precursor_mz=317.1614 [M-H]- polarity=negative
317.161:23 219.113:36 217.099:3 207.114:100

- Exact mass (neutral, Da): 318.1692
- Based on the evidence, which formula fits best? C16H22N4O3
- Precursor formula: C16H21N4O3-
- Formula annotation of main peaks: 219.113 C12H15N2O2-, 207.114 C11H15N2O2-
- Name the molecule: 4-{[(5-ethyl-1,3,4-oxadiazol-2-yl)methyl]amino}-N-(1-hydroxybutan-2-yl)benzamide
- Structural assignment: CCc1nnc(CNc2ccc(C(=O)NC(CC)CO)cc2)o1
- MS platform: Bruker timsTOF Pro 2
- Which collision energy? 20 eV
- Collision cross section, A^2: 188.9
